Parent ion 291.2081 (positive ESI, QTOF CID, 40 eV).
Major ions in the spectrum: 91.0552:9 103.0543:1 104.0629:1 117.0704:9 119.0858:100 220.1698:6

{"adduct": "[M+H]+", "formula": "C17H26N2O2", "smiles": "Cc1ccc(CCN(CC2CCCO2)C(=O)C(C)N)cc1", "name": "(2R)-2-amino-N-[2-(4-methylphenyl)ethyl]-N-[(oxolan-2-yl)methyl]propanamide"}
